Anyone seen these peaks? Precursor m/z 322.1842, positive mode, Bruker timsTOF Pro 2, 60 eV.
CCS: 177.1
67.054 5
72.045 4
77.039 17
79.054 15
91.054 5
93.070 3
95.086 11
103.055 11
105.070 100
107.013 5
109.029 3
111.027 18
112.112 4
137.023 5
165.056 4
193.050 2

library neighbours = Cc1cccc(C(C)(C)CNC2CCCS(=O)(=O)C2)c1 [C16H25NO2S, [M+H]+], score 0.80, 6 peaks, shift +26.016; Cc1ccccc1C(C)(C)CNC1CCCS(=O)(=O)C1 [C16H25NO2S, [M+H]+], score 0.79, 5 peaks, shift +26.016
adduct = [M+H]+
candidate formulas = C16H21F2N5 (+1.3 ppm), C18H27NO2S (+2.1 ppm), C13H22F3N5O (-2.2 ppm), C10H23N7O5 (+2.7 ppm), C13H28ClN5S (+4.8 ppm); 20 CHNOPSFCl formulas within 10 ppm
formula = C18H27NO2S
precursor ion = C18H28NO2S+
fragments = 105.070 C8H9+, 103.055 C8H7+, 95.086 C7H11+, 79.054 C6H7+, 77.039 C6H5+
groups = amide; benzene ring
smiles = Cc1ccccc1C1(CNC(=O)CCS(C)=O)CCCCC1
